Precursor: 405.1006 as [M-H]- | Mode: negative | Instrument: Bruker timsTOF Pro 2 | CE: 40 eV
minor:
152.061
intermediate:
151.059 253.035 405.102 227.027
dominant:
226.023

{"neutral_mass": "406.1075", "fragments": "253.035 C10H4F3N4O-, 151.059 C9H11S-", "formula": "C19H17F3N4OS", "groups": "amide; benzene ring; thiophene; trifluoromethyl", "smiles": "C(F)(F)(F)c1cc(-n2cncn2)ccc1NC(=O)c1cc2c(s1)CCC(C)C2"}
